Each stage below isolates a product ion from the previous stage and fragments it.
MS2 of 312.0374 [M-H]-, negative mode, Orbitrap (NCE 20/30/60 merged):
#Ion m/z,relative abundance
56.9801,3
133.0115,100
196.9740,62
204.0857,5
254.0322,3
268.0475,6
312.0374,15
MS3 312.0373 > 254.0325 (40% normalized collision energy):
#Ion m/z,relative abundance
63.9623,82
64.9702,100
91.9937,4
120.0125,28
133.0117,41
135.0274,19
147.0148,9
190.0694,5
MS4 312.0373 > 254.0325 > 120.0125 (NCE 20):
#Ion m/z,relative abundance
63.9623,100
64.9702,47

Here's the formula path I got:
C13H14NO4S2- -(C2H2O2)-> C11H12NO2S2- -(C8H6S)-> C3H6NO2S-
- Give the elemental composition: C13H15NO4S2
- Inferred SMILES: CCCN(CC(=O)O)S(=O)(=O)c1csc2ccccc12
